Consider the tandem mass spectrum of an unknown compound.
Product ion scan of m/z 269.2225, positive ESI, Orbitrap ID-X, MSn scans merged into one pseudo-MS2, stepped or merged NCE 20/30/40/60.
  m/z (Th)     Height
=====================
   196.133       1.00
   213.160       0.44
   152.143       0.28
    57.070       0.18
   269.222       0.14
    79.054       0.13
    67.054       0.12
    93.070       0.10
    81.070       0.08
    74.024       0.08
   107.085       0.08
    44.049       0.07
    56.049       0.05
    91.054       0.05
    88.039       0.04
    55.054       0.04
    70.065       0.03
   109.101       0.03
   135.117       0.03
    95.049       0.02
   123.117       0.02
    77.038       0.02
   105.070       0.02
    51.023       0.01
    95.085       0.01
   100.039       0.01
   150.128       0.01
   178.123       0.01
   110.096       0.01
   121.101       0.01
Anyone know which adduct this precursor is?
[M+H]+
Molecular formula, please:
C15H28N2O2
Any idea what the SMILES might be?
CC(C)(C)OC(=O)N1CCC2(CCC(N)CC2)CC1
